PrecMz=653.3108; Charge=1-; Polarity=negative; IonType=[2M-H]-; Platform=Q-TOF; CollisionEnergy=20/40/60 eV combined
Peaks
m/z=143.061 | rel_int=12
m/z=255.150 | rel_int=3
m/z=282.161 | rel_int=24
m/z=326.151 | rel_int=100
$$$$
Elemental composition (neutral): C18H21N3O3
Calculate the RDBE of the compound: 10
Annotated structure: O=C(O)CCC1CCCCN1C(=O)c1cccc(-n2cccn2)c1
